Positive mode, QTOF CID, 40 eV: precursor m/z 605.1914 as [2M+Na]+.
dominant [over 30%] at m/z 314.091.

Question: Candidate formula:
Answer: C17H13N3O2
